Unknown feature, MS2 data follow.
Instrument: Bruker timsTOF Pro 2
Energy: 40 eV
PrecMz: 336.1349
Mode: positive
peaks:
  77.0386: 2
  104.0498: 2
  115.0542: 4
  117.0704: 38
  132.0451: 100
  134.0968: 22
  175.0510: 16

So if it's [M+H]+, the molecule itself is 336.1349 - 1.0073 = 335.1276 Da.
Q: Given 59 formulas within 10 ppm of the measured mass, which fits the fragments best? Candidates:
C12H17N9OS -0.2 ppm, 100%
C16H18FN3O4 -1.5 ppm, 100%
C19H17N3O3 +1.9 ppm, 100%
C14H18ClN7O +4.4 ppm, 100%
C13H18N7O2P +5.0 ppm, 100%
Result: C19H17N3O3 (+1.9 ppm, RDBE 13). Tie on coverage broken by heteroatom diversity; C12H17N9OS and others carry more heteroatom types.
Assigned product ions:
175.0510 C9H7N2O2+, loss of C10H11NO
134.0968 C9H12N+, loss of C10H6N2O3
132.0451 C8H6NO+, loss of C11H12N2O2
117.0704 C9H9+, loss of C10H9N3O3
115.0542 C9H7+, loss of C10H11N3O3
The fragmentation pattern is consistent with CC1c2ccccc2CN1C(=O)Cn1c(=O)[nH]c(=O)c2ccccc21, formula C19H17N3O3.
Without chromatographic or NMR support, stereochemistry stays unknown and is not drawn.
